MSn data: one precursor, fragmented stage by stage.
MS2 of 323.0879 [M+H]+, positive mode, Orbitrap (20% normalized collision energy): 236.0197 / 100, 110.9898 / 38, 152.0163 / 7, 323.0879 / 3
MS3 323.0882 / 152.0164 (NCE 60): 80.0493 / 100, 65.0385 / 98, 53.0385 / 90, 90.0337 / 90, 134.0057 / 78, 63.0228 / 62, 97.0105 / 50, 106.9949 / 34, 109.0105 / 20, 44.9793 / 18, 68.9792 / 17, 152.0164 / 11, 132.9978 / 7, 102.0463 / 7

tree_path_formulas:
C15H19N2O2S2+, minus C8H13NOS gives C7H6NOS+
Q: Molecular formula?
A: C15H18N2O2S2
Q: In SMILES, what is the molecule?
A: O=C(NCC(c1cccs1)N1CCOCC1)c1cccs1
